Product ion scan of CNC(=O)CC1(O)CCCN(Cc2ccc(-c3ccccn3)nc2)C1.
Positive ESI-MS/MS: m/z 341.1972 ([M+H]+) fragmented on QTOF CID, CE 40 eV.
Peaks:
96.0810,2 141.0580,3 142.0652,10 144.0810,5 157.0762,4 169.0767,100 171.0922,63 264.1498,3
CCS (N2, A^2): 178.2
